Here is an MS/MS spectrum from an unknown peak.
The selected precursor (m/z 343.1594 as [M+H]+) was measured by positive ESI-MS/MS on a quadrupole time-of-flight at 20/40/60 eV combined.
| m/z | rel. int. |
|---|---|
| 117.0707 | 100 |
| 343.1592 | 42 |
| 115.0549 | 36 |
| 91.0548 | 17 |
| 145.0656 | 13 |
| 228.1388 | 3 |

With [M+H]+ as the ion type, we get M = 343.1594 - 1.0073 = 342.1521.
Formula: C18H22N4OS, +2.0 ppm, RDBE 10 (one of 54 candidates at 10 ppm).
Main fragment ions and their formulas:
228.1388 C15H18NO+, loss of C3H5N3S
145.0656 C10H9O+, loss of C8H14N4S
117.0707 C9H9+, loss of C9H14N4OS
115.0549 C9H7+, loss of C9H16N4OS
91.0548 C7H7+, loss of C11H16N4OS
Identification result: N-(3-methyl-1,2,4-thiadiazol-5-yl)-1-(1-phenylcyclopropanecarbonyl)piperidin-3-amine (C18H22N4OS) with SMILES Cc1nsc(NC2CCCN(C(=O)C3(c4ccccc4)CC3)C2)n1.
